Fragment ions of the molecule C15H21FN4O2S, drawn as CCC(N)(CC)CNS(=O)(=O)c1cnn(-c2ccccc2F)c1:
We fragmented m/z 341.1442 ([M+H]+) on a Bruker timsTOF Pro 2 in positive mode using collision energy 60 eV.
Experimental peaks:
{75.0240, 33}
{83.0294, 101}
{95.0297, 311}
{102.0340, 29}
{107.0297, 159}
{108.0371, 20}
{109.0451, 21}
{113.0394, 42}
{116.0499, 48}
{122.0406, 999}
{123.0398, 152}
{133.0453, 695}
{134.0401, 50}
{135.0485, 58}
{136.0559, 30}
{143.0606, 23}
{161.0522, 70}
{162.0592, 99}
{163.0673, 74}
